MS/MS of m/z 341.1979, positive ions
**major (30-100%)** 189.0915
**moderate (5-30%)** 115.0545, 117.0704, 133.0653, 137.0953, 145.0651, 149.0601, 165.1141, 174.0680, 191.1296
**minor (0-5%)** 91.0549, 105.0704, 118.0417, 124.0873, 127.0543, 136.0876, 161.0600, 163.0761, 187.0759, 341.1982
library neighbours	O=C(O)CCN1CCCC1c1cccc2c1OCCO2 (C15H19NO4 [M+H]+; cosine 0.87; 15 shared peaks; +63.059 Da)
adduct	[M+H]+
formula	C19H24N4O2
fragments	189.0915 C12H13O2+, 149.0601 C9H9O2+, 117.0704 C9H9+
smiles	CN(C)c1nccc(CN2CCCC2c2cccc3c2OCCO3)n1
instrument	Bruker timsTOF Pro 2
collision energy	40 eV
ccs	177.9
